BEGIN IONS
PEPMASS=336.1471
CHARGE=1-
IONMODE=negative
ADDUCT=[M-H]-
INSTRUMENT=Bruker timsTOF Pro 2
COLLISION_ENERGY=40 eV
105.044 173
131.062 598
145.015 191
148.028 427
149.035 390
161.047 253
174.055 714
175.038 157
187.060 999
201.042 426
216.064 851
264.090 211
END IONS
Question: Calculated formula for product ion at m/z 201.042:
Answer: C9H5N4O2-
Question: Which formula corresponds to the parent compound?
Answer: C18H19N5O2
Question: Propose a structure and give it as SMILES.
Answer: Cc1ccc(N2CCCC(Nc3ncnc4onc(C)c34)C2=O)cc1
Question: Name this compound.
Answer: 3-({3-methyl-[1,2]oxazolo[5,4-d]pyrimidin-4-yl}amino)-1-(4-methylphenyl)piperidin-2-one
